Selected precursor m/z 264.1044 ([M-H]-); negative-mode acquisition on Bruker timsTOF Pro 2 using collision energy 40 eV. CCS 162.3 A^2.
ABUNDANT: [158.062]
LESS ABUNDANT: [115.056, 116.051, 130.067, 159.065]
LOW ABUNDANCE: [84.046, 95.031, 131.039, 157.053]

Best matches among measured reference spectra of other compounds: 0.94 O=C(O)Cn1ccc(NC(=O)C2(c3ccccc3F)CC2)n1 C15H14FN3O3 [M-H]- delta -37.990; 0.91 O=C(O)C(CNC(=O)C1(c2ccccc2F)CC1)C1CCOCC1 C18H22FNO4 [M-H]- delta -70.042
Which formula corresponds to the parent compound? C14H16FNO3
Q: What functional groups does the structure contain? carboxylic acid; amide; benzene ring; aryl fluoride
2D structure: O=C(O)CCCNC(=O)C1(c2ccccc2F)CC1
